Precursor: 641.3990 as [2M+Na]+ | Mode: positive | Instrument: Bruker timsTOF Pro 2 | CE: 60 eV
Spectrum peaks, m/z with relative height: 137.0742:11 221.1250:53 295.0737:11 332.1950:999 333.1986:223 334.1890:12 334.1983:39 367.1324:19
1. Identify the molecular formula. C16H27N3O3
2. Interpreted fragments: 332.1950 C16H27N3NaO3+
